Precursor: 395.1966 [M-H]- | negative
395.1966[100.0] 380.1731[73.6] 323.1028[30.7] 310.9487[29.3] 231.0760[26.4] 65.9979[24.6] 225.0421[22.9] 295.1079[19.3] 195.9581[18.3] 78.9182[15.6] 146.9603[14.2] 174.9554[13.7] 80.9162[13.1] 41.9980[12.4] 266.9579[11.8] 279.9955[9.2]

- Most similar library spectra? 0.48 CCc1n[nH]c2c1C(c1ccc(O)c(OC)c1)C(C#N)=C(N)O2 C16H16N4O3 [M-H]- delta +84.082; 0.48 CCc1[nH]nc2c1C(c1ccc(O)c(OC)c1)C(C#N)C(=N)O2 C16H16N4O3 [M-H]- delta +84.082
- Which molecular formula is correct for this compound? C23H28N2O4
- In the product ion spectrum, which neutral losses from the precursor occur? CH3 (a methyl radical) to 380.1731
- Structure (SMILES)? CCCCOc1ccc(C(=O)Nc2ccc(OC)c(N3CCCCC3=O)c2)cc1
- Instrument: Orbitrap ID-X
- Which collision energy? merged NCE 20/45/60
